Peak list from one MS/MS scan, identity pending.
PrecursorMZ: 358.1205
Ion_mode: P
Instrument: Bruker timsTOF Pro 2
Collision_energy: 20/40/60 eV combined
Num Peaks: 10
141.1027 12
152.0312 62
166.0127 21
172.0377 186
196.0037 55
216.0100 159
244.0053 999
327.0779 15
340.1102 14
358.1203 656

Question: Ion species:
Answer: [M+H]+
Question: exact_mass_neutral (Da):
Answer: 357.1123
Question: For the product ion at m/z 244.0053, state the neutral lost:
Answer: C6H14N2
Question: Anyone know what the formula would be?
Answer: C16H18F3N3OS
Question: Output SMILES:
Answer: CNCC1CCN(C(=O)c2sc3nc(C(F)(F)F)ccc3c2C)C1
Question: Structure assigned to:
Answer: methyl({1-[3-methyl-6-(trifluoromethyl)thieno[2,3-b]pyridine-2-carbonyl]pyrrolidin-3-yl}methyl)amine
